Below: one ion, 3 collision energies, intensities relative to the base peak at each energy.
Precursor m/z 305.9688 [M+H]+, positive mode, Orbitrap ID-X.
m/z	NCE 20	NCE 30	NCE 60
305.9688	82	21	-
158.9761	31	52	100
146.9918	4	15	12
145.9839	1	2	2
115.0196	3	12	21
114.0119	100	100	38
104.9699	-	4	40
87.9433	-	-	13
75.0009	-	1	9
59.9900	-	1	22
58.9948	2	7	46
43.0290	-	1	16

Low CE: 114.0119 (C3H4N3S+) most intense. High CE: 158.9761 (C7H5Cl2+) most intense.
Question: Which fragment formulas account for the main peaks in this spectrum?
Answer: 158.9761 C7H5Cl2+; 146.9918 C3H5N3S2+; 115.0196 C3H5N3S+; 114.0119 C3H4N3S+; 58.9948 C2H3S+
Question: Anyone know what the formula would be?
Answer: C10H9Cl2N3S2
Question: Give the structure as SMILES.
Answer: Nc1nnc(CSCc2ccc(Cl)cc2Cl)s1
